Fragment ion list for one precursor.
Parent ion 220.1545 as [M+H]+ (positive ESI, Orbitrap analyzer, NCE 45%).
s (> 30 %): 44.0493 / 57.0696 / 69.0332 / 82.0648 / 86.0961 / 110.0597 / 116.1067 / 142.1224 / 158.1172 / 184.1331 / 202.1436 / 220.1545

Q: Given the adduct [M+H]+, what is the neutral mass? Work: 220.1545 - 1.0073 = 219.1472 Da.
A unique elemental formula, C10H21NO4, is obtained at 5 ppm (+0.8 ppm; RDBE 1).
Consistent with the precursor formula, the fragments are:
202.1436 C10H20NO3+, loss of water (H2O)
158.1172 C8H16NO2+, loss of C2H6O2
142.1224 C8H16NO+, loss of C2H6O3
110.0597 C6H8NO+, loss of C4H14O3
86.0961 C5H12N+, loss of C5H10O4
82.0648 C5H8N+, loss of C5H14O4
69.0332 C4H5O+, loss of C6H17NO3
57.0696 C4H9+, loss of C6H13NO4; butyl cation
44.0493 C2H6N+, loss of C8H16O4
Annotated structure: Miglustat (C10H21NO4), OCC1C(O)C(O)C(O)CN1CCCC
